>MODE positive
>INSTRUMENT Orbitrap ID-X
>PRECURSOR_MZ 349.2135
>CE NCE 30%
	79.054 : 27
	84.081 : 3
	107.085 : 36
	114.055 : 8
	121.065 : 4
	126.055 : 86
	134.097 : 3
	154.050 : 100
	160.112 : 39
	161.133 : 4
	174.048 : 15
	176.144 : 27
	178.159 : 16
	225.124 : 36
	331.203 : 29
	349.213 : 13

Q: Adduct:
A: [M+H]+
Q: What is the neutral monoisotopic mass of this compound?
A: 348.2049
Q: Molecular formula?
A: C19H28N2O4
Q: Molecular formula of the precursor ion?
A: C19H29N2O4+
Q: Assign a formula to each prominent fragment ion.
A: 331.203 C19H27N2O3+, 225.124 C11H17N2O3+, 176.144 C12H18N+, 160.112 C11H14N+, 154.050 C7H8NO3+, 126.055 C6H8NO2+, 107.085 C8H11+, 79.054 C6H7+
Q: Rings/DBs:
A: 7
Q: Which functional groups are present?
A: amide, morpholine
Q: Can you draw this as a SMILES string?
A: C12CCC(C1)CC21CN(C(=O)COCc2cc(C)on2)CC(C)(C)O1
